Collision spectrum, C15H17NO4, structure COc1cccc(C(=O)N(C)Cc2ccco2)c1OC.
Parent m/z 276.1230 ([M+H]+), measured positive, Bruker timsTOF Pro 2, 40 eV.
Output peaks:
| m/z | rel. int. |
|---|---|
| 77.039 | 8 |
| 81.034 | 100 |
| 109.066 | 2 |
| 121.029 | 8 |
| 122.037 | 37 |
| 150.032 | 13 |
| 165.056 | 63 |
Collision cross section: 158.5
